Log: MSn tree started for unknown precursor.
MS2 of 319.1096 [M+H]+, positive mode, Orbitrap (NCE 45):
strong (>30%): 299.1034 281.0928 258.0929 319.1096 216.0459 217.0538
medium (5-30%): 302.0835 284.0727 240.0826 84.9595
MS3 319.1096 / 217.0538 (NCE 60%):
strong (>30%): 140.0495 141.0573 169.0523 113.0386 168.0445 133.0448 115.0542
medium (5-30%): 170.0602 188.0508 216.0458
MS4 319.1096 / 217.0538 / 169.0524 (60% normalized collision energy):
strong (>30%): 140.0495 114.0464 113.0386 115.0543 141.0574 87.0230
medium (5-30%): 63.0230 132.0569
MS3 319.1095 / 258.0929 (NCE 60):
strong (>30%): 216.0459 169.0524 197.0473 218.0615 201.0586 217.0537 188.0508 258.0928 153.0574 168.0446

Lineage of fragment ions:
C16H16FN2O4+, minus C4H8NO2 gives C12H8FNO2+
C16H16FN2O4+, minus CH3NO2 gives C15H13FNO2+
Formula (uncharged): C16H15FN2O4
Best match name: Pazufloxacin
Please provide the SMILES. c12cc(F)c(C3(N)CC3)c3c1n(cc(C(=O)O)c2=O)C(C)CO3
